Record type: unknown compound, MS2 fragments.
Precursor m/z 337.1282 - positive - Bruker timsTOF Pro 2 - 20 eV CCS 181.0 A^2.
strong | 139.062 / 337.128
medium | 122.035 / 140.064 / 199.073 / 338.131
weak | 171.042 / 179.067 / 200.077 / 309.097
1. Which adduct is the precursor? [M+H]+
2. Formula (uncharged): C16H15F3N4O
3. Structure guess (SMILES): Nc1ncncc1C(=O)NC1(c2cccc(C(F)(F)F)c2)CCC1
4. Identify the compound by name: 4-amino-N-{1-[3-(trifluoromethyl)phenyl]cyclobutyl}pyrimidine-5-carboxamide
